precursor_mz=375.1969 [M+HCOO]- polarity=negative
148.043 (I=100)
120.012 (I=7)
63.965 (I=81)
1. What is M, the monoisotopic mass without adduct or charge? 330.1977
2. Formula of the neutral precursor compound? C16H30N2O3S
3. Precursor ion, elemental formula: C17H31N2O5S-
4. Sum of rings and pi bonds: 3
5. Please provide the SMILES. C1CS(=O)(=O)CC1CNC(=O)NC(C)CCC1CCCCC1
6. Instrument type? Bruker timsTOF Pro 2
7. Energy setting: 40 eV
8. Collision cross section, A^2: 194.6
